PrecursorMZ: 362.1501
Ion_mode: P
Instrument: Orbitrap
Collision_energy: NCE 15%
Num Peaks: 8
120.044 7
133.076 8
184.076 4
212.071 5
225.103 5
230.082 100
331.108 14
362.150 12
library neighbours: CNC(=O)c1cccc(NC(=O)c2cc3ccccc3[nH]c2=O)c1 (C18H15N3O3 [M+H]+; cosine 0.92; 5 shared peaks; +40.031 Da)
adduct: [M+H]+
candidate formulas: C21H19N3O3 (+0.5 ppm), C10H22ClF2N7O3 (-3.5 ppm), C16H28ClN3S2 (+4.2 ppm); 39 CHNOPSFCl formulas within 5 ppm
formula: C21H19N3O3
precursor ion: C21H20N3O3+
fragments: 331.108 C20H15N2O3+; 212.071 C13H10NO2+; 184.076 C12H10NO+; 133.076 C8H9N2+; 120.044 C7H6NO+
groups: amide, benzene ring
smiles: CNC(=O)c1cccc(NC(=O)c2nc(-c3ccccc3)oc2C2CC2)c1
